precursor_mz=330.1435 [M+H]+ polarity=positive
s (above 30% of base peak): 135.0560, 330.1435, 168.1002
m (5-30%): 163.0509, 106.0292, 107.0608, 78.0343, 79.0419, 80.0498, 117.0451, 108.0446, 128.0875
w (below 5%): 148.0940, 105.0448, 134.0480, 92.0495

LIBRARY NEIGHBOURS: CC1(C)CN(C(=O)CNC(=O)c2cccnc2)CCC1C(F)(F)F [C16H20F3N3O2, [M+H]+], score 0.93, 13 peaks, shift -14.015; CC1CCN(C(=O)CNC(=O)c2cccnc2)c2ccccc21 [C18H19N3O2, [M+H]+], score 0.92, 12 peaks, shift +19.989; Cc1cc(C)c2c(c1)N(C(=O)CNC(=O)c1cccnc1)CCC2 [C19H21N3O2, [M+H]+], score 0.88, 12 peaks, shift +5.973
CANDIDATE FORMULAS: C15H18F3N3O2 (+3.4 ppm), C17H25ClFNS (-5.5 ppm), C18H17F2N3O (+6.9 ppm), C20H18F3N (-8.8 ppm); 47 CHNOPSFCl formulas within 10 ppm
FORMULA: C15H18F3N3O2
SMILES: CC1(C)C(C(F)(F)F)CCN1C(=O)CNC(=O)c1cccnc1
INSTRUMENT: Bruker timsTOF Pro 2
COLLISION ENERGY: stepped 20/40/60 eV
CCS: 184.7
